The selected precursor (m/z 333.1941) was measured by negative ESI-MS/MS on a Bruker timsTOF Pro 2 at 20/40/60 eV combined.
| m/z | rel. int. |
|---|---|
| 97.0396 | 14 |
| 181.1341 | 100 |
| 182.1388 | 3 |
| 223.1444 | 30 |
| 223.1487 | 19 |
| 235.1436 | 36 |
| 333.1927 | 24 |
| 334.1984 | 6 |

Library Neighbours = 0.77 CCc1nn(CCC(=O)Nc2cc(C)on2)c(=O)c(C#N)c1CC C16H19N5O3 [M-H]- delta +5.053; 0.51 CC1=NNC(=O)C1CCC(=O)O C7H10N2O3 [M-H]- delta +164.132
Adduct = [M-H]-
Formula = C17H26N4O3
Smiles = C1CC1CNC(=O)C1(NC(=O)CCCc2nc(C)no2)CCCC1
